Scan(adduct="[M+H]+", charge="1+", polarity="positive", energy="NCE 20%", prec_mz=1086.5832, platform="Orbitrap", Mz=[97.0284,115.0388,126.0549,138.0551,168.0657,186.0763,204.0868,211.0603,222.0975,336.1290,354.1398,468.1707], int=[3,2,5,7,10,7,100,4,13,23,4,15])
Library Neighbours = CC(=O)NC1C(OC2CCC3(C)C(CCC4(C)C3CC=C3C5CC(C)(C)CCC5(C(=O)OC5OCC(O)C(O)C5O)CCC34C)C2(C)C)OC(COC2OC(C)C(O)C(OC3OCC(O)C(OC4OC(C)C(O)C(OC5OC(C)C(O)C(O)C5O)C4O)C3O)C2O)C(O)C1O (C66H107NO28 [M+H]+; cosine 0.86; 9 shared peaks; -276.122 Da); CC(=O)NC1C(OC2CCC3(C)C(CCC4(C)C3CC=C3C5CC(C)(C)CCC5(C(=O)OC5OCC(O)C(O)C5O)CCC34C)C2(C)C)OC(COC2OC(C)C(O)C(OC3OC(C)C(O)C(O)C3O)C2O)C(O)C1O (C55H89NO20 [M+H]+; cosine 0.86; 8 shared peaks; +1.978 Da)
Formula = C54H87NO21
Rdbe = 12
Smiles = CC(=O)NC1C(OC2CCC3(C)C(CCC4(C)C3CC=C3C5CC(C)(C)CCC5(C(=O)OC5OC(CO)C(O)C(O)C5O)CCC34C)C2(C)C)OC(COC2OCC(O)C(O)C2OC2OCC(O)C(O)C2O)C(O)C1O
